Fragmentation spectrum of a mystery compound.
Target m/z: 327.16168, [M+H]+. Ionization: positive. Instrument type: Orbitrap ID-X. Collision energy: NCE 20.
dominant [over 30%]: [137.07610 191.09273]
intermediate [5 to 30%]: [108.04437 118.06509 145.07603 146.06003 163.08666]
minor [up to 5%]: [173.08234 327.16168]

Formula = C18H19FN4O
Smiles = Cc1cc(F)ccc1C(C)n1cc(CC(O)c2ccccn2)nn1
